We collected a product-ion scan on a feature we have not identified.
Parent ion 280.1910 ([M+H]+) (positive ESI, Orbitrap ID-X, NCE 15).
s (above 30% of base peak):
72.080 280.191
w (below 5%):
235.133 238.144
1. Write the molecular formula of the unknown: C16H25NO3
2. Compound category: Monoterpenoids
3. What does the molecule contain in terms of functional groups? ester, tertiary amine, benzene ring
4. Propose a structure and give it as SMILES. CC(C)c1cc(OC(C)=O)c(C)cc1OCCN(C)C
5. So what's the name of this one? Moxisylyte
